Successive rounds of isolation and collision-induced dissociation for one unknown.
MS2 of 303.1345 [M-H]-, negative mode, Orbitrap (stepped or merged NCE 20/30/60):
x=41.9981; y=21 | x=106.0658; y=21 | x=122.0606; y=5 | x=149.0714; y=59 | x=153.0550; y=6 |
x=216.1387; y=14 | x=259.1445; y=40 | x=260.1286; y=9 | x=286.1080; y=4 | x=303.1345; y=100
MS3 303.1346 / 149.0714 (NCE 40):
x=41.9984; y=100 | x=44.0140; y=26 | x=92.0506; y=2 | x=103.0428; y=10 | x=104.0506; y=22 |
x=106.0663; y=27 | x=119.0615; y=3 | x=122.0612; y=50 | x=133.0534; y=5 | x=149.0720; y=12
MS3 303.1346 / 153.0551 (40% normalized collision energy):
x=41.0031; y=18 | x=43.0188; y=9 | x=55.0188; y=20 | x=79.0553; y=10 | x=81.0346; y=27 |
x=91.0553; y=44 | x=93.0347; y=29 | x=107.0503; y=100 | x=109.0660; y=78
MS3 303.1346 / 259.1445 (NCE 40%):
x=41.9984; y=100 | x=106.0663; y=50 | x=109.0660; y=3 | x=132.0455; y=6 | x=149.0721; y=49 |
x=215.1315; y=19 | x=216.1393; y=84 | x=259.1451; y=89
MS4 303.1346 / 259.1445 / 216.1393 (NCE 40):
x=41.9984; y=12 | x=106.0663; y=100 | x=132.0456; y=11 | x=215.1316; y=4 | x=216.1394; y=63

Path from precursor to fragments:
C16H19N2O4-, minus C8H10O3 gives C8H9N2O-
C16H19N2O4-, minus C8H10N2O gives C8H9O3-
C16H19N2O4-, minus CO2 gives C15H19N2O2-, minus CHNO gives C14H18NO-
formula: C16H20N2O4
smiles: NC(=O)Cc1ccc(NC(=O)C2CCCC(C(=O)O)C2)cc1
